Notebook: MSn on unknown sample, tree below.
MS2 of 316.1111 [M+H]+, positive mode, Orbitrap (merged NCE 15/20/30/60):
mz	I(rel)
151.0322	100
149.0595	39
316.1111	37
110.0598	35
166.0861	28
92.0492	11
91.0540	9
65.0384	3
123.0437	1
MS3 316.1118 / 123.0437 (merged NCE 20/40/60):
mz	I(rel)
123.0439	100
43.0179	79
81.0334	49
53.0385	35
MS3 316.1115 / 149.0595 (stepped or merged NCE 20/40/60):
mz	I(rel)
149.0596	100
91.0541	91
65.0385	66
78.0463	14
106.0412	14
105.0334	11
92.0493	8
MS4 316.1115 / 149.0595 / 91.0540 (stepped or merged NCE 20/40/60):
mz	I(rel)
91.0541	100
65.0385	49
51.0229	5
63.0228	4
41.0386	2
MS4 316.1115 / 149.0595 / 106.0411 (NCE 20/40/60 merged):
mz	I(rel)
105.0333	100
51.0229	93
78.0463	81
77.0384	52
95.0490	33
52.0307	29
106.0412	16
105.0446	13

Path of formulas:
C16H18N3O2S+, minus C7H9N3S gives C9H9O2+, minus C2H2O2 gives C7H7+
C16H18N3O2S+, minus C7H9N3S gives C9H9O2+, minus C2H3O gives C7H6O+
- Proposed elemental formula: C16H17N3O2S
- Please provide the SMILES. COc1c(C)cccc1C(=O)NC(=S)Nc1cccc(C)n1
